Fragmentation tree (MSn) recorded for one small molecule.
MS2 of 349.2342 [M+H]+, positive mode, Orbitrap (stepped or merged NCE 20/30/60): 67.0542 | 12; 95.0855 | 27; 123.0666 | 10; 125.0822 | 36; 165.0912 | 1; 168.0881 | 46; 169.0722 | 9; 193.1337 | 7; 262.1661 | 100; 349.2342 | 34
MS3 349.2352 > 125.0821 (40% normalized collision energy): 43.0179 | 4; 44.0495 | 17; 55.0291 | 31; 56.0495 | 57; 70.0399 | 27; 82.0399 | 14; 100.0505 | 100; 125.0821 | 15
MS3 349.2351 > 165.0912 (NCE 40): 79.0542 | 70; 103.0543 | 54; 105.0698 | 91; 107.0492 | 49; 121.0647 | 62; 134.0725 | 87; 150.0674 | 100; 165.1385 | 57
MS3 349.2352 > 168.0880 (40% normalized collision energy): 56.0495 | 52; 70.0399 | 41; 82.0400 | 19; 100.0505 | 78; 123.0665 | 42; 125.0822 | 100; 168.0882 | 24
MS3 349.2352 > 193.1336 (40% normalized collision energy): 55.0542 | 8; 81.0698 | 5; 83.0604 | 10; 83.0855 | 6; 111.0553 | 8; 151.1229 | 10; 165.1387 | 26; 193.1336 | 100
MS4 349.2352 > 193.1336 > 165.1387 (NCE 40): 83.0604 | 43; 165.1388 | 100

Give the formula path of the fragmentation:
C17H29N6O2+ -(C12H20N2O2)-> C5H9N4+
C17H29N6O2+ -(C11H19NO)-> C6H10N5O+
C17H29N6O2+ -(C6H12N4O)-> C11H17N2O+ -(CO)-> C10H17N2+
- Which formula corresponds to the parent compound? C17H28N6O2
- Best-matching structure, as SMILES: O=C(NCC1(N2CCOCC2)CCCCC1)N1CCn2cnnc2C1
